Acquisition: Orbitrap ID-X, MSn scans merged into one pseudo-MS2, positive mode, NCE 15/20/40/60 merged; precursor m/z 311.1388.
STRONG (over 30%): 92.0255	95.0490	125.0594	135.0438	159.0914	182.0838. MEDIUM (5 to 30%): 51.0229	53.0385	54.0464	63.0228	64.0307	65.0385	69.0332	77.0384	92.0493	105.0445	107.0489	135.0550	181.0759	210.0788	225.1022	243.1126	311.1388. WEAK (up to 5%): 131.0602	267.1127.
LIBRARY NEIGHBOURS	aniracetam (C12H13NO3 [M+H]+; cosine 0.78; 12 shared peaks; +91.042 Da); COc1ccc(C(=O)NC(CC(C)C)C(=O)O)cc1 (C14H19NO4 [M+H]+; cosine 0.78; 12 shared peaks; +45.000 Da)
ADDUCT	[M+H]+
NEUTRAL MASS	310.1317
FORMULA	C18H18N2O3
GROUPS	amide, lactam, methoxy, benzene ring
SMILES	O(C)c1cccc(C(=O)N2c3ccccc3NC(=O)CC2C)c1
